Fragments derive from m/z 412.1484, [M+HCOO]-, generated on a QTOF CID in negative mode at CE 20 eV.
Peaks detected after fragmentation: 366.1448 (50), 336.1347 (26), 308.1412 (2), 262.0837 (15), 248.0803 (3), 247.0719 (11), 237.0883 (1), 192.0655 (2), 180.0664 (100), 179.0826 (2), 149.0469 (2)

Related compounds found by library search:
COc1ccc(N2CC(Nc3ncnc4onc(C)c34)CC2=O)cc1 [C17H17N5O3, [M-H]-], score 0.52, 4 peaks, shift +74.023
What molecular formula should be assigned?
C20H21N3O4
Formula, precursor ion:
C21H22N3O6-
Assign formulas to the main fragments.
366.1448 C20H20N3O4-; 336.1347 C19H18N3O3-; 262.0837 C12H12N3O4-; 247.0719 C12H11N2O4-; 180.0664 C9H10NO3-
What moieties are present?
amide, alcohol, benzene ring
Assigned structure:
c1(C)ccccc1Cc1noc(COc2ccc(C(=O)NCCO)cc2)n1
